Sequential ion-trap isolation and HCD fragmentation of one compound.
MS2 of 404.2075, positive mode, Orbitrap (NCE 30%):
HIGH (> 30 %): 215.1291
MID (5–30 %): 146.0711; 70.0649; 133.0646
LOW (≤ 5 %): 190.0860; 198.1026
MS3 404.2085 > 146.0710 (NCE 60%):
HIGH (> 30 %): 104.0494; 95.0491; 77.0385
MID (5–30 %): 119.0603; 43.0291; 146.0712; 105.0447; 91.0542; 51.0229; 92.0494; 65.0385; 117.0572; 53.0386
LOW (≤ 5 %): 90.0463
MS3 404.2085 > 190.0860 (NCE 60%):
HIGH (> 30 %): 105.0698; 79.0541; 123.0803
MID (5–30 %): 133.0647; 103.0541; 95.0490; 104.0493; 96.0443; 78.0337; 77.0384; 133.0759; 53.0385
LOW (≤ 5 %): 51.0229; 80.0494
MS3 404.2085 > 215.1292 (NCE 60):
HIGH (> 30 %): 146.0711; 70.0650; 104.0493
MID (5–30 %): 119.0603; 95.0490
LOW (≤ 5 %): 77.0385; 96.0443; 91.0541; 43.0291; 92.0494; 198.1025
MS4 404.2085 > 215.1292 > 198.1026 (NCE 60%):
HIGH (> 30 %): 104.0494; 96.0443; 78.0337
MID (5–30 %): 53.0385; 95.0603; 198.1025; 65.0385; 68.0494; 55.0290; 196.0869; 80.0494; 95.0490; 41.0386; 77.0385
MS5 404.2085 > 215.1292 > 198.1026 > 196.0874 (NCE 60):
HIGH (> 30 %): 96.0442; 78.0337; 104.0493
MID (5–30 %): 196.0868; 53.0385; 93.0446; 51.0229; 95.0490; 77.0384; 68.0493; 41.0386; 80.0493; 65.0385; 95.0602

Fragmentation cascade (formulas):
C23H26N5O2+ -(C15H18N2O2)-> C8H8N3+
C23H26N5O2+ -(C12H14N4)-> C11H12NO2+
C23H26N5O2+ -(C11H11NO2)-> C12H15N4+ -(H3N)-> C12H12N3+ -(H2)-> C12H10N3+
Q: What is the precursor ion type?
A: [M+H]+
Q: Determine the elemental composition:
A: C23H25N5O2
Q: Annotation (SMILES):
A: Cc1cc(C)cc(C(=O)NCC(=O)N2CCCC2c2nc(-c3ccccc3)n[nH]2)c1
